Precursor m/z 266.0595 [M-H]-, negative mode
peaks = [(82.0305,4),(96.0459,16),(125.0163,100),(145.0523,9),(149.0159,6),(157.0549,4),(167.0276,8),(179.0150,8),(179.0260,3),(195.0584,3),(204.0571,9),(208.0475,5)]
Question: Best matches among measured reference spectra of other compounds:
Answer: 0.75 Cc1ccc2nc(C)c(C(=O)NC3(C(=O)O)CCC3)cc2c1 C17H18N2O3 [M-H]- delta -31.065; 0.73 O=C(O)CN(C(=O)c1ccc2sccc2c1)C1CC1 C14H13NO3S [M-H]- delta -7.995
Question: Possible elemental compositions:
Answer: C13H14ClNO3 (+2.1 ppm), C8H15Cl2N5O (+5.3 ppm), C7H15ClN5O2P (+5.9 ppm), C11H11ClFN5 (-7.2 ppm), C7H14F4NO3P (+7.6 ppm); 28 CHNOPSFCl formulas within 10 ppm
Question: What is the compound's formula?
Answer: C13H14ClNO3
Question: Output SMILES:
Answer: C=CCN(CC(=O)O)C(=O)c1ccc(Cl)c(C)c1
Question: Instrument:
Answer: Bruker timsTOF Pro 2
Question: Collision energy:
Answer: 40 eV
Question: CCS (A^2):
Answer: 162.7
